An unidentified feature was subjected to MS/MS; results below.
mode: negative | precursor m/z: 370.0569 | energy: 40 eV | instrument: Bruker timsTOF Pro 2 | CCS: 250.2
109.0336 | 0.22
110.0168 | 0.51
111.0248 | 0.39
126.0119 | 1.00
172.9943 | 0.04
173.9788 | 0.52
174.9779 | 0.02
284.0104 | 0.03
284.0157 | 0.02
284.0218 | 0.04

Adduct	[M-H]-
Formula	C16H15F2NO5S
Smiles	O=C(O)CCCOc1ccc(S(=O)(=O)Nc2ccccc2F)cc1F
Name	4-{2-fluoro-4-[(2-fluorophenyl)sulfamoyl]phenoxy}butanoic acid
